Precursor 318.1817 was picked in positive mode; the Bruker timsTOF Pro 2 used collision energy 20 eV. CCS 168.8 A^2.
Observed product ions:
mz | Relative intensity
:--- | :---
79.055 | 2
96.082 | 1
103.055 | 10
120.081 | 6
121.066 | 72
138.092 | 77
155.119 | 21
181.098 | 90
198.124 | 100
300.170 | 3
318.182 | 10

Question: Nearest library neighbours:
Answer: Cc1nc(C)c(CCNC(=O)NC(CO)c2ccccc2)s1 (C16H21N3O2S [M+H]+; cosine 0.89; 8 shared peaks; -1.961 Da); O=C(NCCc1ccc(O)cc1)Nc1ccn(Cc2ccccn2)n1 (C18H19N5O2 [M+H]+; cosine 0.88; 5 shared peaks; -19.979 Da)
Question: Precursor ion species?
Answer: [M+H]+
Question: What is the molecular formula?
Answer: C17H23N3O3
Question: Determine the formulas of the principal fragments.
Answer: 198.124 C9H16N3O2+; 181.098 C9H13N2O2+; 155.119 C8H15N2O+; 138.092 C8H12NO+; 121.066 C8H9O+; 120.081 C8H10N+; 103.055 C8H7+
Question: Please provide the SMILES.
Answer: Cc1noc(C)c1C(C)CNC(=O)NC(CO)c1ccccc1
